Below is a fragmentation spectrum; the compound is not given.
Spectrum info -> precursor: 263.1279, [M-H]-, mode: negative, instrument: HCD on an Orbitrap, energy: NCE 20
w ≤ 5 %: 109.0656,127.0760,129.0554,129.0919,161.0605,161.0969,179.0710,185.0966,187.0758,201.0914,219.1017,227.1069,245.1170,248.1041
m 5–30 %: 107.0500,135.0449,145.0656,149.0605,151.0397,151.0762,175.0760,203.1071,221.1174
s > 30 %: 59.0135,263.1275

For [M-H]- the neutral molecule weighs 263.1279 + 1.0073 = 264.1352.
The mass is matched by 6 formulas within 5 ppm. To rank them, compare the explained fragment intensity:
C15H20O4 -3.7 ppm, 99%
C8H17FN6O3 +2.1 ppm, 82%
C9H21N4O3P +0.2 ppm, 74%
C10H21ClN4O2 -0.5 ppm, 63%
Since C15H20O4 explains more fragment intensity than any rival, it was chosen (-3.7 ppm, RDBE 6).
MS2 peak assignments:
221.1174 C13H17O3-, loss of C2H2O
203.1071 C13H15O2-, loss of C2H4O2
175.0760 C11H11O2-, loss of C4H8O2
149.0605 C9H9O2-, loss of C6H10O2
145.0656 C10H9O-, loss of C5H10O3
135.0449 C8H7O2-, loss of C7H12O2
107.0500 C7H7O-, loss of C8H12O3
Bond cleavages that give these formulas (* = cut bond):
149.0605 *C(C)(O)c1ccc(C)cc1O
107.0500 *c1ccc(C)cc1O
Confirmed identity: Ligustiphenol, C15H20O4, Cc1ccc(C(C)(O)C(=O)C=CC(C)(C)O)c(O)c1
Predicted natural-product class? Terpenoids > Meroterpenoids
